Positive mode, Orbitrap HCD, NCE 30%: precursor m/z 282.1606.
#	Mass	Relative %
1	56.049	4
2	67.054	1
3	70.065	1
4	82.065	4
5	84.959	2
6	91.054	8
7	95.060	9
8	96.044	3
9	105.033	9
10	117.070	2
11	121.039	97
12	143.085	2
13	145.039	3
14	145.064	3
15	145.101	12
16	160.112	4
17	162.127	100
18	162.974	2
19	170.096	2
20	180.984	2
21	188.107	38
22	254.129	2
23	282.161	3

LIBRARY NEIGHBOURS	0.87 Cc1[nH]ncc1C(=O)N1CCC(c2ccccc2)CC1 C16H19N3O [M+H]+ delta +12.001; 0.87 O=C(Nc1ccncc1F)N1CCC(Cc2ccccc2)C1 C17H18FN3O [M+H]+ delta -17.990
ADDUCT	[M+H]+
FORMULA	C17H19N3O
FRAGMENTS	188.107 C12H14NO+, 162.127 C11H16N+, 145.101 C11H13+, 121.039 C6H5N2O+, 95.060 C5H7N2+
SMILES	C1CCC(c2ccccc2)N(C(=O)Nc2ccncc2)C1
